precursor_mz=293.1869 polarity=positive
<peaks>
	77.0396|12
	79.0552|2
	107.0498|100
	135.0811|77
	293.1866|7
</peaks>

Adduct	[M+H]+
Formula	C16H24N2O3
Fragments	135.0811 C9H11O+, 107.0498 C7H7O+, 77.0396 C6H5+
Smiles	CCOc1ccc(CN2CCCN(CC(=O)O)CC2)cc1
Instrument	Bruker timsTOF Pro 2
Collision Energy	stepped 20/40/60 eV
Ccs	170.4
